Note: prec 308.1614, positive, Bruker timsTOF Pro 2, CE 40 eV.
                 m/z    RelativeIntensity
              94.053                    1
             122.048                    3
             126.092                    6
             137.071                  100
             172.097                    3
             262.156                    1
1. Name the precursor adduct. [M+H]+
2. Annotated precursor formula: C15H22N3O4+
3. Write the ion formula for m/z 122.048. C6H6N2O+
4. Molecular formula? C15H21N3O4
5. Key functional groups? carboxylic acid; amide; pyrrolidine; pyrazole
6. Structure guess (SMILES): CC(C)c1cc(C(=O)N2CC3COCCC3(C(=O)O)C2)n[nH]1
7. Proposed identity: (3aS,7aS)-2-[5-(propan-2-yl)-1H-pyrazole-3-carbonyl]-octahydropyrano[3,4-c]pyrrole-7a-carboxylic acid
